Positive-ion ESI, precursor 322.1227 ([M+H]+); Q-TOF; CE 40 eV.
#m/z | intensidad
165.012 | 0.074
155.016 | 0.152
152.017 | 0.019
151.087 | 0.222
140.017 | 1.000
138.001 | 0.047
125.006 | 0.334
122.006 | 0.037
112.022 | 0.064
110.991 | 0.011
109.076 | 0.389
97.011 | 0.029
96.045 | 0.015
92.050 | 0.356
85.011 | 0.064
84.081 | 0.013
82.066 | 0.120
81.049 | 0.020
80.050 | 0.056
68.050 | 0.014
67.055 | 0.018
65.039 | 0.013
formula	C15H19N3O3S
groups	amide; methoxy; thiophene
name	N-[1-cyclopropyl-1-(5-methyl-1,2,4-oxadiazol-3-yl)ethyl]-3-(methoxymethyl)thiophene-2-carboxamide
smiles	COCc1ccsc1C(=O)NC(C)(c1noc(C)n1)C1CC1
